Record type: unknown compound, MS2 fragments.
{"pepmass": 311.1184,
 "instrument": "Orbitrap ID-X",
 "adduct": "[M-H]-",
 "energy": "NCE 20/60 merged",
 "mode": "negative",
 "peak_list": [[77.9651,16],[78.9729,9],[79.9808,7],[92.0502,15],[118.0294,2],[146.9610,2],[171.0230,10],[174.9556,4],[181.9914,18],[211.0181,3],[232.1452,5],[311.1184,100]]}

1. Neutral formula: C13H20N4O3S
2. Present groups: amide; tertiary amine; sulfonamide; benzene ring; piperazine
3. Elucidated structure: CN1CCN(CC(=O)Nc2ccc(S(N)(=O)=O)cc2)CC1
